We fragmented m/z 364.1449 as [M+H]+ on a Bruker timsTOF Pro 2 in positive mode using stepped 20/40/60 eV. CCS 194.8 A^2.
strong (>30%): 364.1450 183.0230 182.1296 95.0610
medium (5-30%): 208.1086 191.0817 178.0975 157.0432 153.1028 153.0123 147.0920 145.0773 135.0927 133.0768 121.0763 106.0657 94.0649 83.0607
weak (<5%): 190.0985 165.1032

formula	C16H21N5O3S
smiles	Cn1cc(C2CN(C(=O)Nc3nc4c(s3)COCC4)CC2CO)cn1
